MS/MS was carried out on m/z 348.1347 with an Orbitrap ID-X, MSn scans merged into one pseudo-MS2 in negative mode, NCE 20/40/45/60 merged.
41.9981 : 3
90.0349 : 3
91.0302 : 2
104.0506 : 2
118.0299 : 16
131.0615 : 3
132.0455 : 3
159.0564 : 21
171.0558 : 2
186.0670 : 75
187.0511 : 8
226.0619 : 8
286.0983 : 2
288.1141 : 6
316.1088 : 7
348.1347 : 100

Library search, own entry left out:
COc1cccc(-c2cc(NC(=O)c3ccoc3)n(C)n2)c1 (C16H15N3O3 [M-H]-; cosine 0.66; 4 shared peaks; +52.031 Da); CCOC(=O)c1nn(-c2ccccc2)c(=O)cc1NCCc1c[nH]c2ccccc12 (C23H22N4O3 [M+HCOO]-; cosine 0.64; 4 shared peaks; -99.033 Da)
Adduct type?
[M-H]-
Best-fit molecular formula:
C20H19N3O3
Report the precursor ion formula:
C20H18N3O3-
Signature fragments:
41.9981 = cyanate
Predicted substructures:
amide, phenol, methoxy, benzene ring, pyrimidine
Tentative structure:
COc1ccccc1CCC(=O)Nc1cnc(-c2cccc(O)c2)nc1
